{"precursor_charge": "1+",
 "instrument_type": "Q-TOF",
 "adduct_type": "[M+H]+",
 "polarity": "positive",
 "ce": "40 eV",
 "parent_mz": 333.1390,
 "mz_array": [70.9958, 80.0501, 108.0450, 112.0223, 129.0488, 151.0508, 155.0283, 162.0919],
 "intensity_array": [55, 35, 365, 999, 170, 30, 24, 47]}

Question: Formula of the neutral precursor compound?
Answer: C16H20N4O2S
Question: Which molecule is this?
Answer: 1-{[6-(cyclopropylmethoxy)pyridin-3-yl]methyl}-3-[(2-methyl-1,3-thiazol-4-yl)methyl]urea
Question: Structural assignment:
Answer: Cc1nc(CNC(=O)NCc2ccc(OCC3CC3)nc2)cs1
